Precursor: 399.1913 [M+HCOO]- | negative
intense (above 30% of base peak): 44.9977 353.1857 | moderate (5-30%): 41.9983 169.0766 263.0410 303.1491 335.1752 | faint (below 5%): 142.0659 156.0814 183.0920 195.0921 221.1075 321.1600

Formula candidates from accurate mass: C15H27N6O2P (-0.6 ppm), C18H30ClF3O (-1.8 ppm), C21H26N2O3 (-3.5 ppm), C13H27FN4O6 (+4.6 ppm); 22 CHNOPSFCl formulas within 5 ppm
Which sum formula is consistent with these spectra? C21H26N2O3
MS2 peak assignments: 353.1857 C21H25N2O3-; 335.1752 C21H23N2O2-; 303.1491 C20H19N2O-; 169.0766 C11H9N2-; 44.9977 CHO2-
What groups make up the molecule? ester; alcohol; methoxy; tertiary amine; benzene ring; indole; piperidine
Best-matching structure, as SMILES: COC(=O)C1C(O)CCC2CN3CCc4c([nH]c5ccccc45)C3CC21
Instrument: Orbitrap ID-X, MSn scans merged into one pseudo-MS2
CE: NCE 15/20/40/60 merged
